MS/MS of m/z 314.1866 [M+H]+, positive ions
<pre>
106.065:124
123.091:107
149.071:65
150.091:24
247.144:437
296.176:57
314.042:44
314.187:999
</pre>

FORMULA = C18H23N3O2
PRECURSOR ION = C18H24N3O2+
FRAGMENTS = 296.176 C18H22N3O+, 247.144 C14H19N2O2+, 149.071 C8H9N2O+, 123.091 C7H11N2+, 106.065 C7H8N+
NAME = EiM08-39196
SMILES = O=C(CC1(n2cccc2)CCOCC1)NCCc1ccccn1
INSTRUMENT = Orbitrap ID-X
COLLISION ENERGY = 20% (normalized)
